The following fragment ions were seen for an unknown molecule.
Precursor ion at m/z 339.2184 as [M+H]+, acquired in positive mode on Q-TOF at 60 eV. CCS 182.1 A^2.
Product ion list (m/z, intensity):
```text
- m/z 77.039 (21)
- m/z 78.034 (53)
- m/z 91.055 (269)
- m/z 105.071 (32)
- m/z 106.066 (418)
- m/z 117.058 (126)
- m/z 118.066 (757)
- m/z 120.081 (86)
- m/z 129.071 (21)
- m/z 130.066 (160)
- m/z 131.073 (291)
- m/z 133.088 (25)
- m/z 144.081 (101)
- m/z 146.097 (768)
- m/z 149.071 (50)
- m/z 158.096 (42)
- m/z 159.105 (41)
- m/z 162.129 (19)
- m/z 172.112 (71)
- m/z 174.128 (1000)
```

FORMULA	C20H26N4O
GROUPS	aniline nitrogen; urea; benzene ring; pyridine; piperidine
SMILES	O=C(NCCc1ccccn1)NCc1ccccc1N1CCCCC1
